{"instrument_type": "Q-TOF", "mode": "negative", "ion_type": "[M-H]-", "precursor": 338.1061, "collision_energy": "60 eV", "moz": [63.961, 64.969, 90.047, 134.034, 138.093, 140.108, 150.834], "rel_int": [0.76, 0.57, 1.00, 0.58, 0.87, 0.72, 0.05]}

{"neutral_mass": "339.1140", "precursor_ion": "C16H20NO5S-", "fragments": "140.108 C8H14NO-; 138.093 C8H12NO-; 90.047 C7H6-; 64.969 HO2S-; 63.961 O2S-", "formula": "C16H21NO5S", "rdbe": "7", "groups": "carboxylic acid; sulfonamide; benzene ring; morpholine", "smiles": "O=C(O)c1cccc(CS(=O)(=O)N2CCOC3CCCCC32)c1"}
